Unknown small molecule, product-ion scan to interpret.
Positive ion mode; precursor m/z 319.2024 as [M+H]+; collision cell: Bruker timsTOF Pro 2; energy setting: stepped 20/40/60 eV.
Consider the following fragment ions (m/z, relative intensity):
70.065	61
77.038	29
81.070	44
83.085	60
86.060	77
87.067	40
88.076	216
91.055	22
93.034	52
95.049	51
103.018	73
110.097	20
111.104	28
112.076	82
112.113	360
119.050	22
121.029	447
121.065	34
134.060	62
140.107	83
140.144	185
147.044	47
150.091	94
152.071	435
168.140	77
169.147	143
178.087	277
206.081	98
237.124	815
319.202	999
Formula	C18H26N2O3
Smiles	CNC(=O)c1ccc(OC(C)C(=O)N(C)C2CCCCC2)cc1
